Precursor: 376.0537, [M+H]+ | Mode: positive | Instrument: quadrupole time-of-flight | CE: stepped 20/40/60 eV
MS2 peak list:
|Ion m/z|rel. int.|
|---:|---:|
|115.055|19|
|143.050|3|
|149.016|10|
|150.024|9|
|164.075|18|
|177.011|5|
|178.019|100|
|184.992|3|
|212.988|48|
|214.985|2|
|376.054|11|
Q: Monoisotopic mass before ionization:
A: 375.0463
Q: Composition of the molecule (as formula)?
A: C16H19Cl2NO3S
Q: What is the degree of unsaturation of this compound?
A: 7
Q: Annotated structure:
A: CC1CCN(C(=O)C2CC2c2ccc(Cl)c(Cl)c2)CCS1(=O)=O
